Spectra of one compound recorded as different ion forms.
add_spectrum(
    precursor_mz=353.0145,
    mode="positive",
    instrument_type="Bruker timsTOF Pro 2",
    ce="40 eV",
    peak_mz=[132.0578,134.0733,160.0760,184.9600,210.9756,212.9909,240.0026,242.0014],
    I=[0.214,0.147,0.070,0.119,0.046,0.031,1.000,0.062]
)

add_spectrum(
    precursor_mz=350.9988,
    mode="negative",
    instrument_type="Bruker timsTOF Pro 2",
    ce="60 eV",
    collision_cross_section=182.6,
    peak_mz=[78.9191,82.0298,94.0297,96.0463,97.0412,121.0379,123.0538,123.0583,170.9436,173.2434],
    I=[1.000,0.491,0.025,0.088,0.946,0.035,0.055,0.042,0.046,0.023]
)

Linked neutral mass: 352.0072 from 353.0145 as [M+H]+; 352.0061 from 350.9988 as [M-H]-
Formula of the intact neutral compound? C14H13BrN2O4. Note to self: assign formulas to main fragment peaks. from the [M-H]- precursor, 170.9436 C6H4BrO-; 123.0583 C6H7N2O-; 97.0412 C4H5N2O-; 82.0298 C4H4NO-; 78.9191 Br-. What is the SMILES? O=C(O)c1coc(CN2CCOc3ccc(Br)cc3C2)n1. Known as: 2-[(7-bromo-2,3,4,5-tetrahydro-1,4-benzoxazepin-4-yl)methyl]-1,3-oxazole-4-carboxylic acid.
